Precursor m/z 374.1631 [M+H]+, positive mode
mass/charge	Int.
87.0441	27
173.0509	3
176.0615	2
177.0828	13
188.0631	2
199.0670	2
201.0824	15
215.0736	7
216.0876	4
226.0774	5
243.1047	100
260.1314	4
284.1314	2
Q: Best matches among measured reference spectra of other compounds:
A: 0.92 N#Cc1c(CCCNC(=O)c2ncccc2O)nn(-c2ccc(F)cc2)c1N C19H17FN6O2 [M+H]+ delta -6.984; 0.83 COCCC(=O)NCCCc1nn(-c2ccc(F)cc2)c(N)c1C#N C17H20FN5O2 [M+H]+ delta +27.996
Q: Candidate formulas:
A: C17H27NO6S (-0.2 ppm), C18H20FN5O3 (+2.2 ppm), C13H23N7O4S (+7.0 ppm), C18H25F2NO3S (+9.4 ppm), C12H25F2N5O4S (-9.9 ppm); 73 CHNOPSFCl formulas within 10 ppm
Q: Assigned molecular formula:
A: C18H20FN5O3
Q: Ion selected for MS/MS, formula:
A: C18H21FN5O3+
Q: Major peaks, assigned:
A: 260.1314 C13H15FN5+; 243.1047 C13H12FN4+; 226.0774 C13H9FN3+; 216.0876 C10H10N5O+; 215.0736 C11H8FN4+; 201.0824 C12H10FN2+; 87.0441 C4H7O2+
Q: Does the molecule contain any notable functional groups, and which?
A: amide, nitrile, benzene ring, pyrazole, aryl fluoride
Q: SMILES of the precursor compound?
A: N#Cc1c(CCCNC(=O)C2COCCO2)nn(-c2ccc(F)cc2)c1N
Q: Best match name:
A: N-{3-[5-amino-4-cyano-1-(4-fluorophenyl)-1H-pyrazol-3-yl]propyl}-1,4-dioxane-2-carboxamide
Q: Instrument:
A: Bruker timsTOF Pro 2
Q: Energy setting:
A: 40 eV
Q: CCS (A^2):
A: 192.8
